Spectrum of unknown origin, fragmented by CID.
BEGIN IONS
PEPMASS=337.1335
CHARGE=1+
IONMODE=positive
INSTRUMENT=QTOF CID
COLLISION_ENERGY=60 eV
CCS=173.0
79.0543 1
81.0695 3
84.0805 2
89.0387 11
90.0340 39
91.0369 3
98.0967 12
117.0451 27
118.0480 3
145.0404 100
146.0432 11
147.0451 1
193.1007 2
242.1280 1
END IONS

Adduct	[M+H]+
Formula	C15H20N4O3S
Smiles	CS(=O)(=O)NCC1CCCCN1C(=O)c1n[nH]c2ccccc12
